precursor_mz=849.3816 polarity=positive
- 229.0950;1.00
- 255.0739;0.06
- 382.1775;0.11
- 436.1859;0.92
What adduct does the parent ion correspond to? [2M+Na]+. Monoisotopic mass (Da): 413.1951. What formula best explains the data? C22H27N3O5. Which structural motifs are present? ester, amide, lactam, methoxy, benzene ring. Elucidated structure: CCCc1c(C(=O)Nc2ccc(OC)c(N3CCCC3=O)c2)[nH]c(C)c1C(=O)OC. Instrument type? Bruker timsTOF Pro 2. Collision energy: 60 eV. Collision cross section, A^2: 286.3.
